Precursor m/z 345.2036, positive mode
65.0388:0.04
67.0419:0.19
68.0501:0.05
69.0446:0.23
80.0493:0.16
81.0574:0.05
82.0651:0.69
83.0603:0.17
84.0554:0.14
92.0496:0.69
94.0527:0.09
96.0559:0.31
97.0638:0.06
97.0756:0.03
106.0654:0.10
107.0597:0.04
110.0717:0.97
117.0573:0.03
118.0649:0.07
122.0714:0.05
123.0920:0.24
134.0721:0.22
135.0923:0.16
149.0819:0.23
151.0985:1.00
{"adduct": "[M+H]+", "formula": "C17H24N6O2", "fragments": "151.0985 C7H11N4+, 149.0819 C7H9N4+, 134.0721 C7H8N3+, 123.0920 C7H11N2+, 110.0717 C5H8N3+, 96.0559 C4H6N3+, 92.0496 C6H6N+, 82.0651 C5H8N+", "groups": "amide, methoxy, tertiary amine, pyridine", "smiles": "O(C)CCN(Cc1ccccn1)C(=O)C1Cn2c(C)nnc2CN1C", "instrument": "Bruker timsTOF Pro 2", "collision_energy": "60 eV", "ccs": "178.6"}
